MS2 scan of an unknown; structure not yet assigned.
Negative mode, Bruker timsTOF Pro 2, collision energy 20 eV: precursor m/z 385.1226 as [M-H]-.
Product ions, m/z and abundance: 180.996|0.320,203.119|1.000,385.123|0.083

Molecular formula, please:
C20H22N2O4S
Annotated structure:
c1ccc(C(=O)N2CCCC(C(=O)Nc3ccccc3)C2)c(S(C)(=O)=O)c1
